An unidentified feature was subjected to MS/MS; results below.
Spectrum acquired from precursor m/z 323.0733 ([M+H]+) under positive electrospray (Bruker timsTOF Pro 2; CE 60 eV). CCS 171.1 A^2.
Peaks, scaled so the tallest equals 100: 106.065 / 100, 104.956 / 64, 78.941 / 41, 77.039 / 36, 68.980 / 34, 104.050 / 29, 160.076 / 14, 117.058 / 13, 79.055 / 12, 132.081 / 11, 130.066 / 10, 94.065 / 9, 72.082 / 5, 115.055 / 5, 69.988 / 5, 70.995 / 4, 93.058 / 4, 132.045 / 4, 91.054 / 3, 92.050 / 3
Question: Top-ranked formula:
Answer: C14H15ClN4OS
Question: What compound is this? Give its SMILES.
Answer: CN(Cc1nnsc1Cl)C1CCN(c2ccccc2)C1=O
Question: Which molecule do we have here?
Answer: 3-{[(5-chloro-1,2,3-thiadiazol-4-yl)methyl](methyl)amino}-1-phenylpyrrolidin-2-one
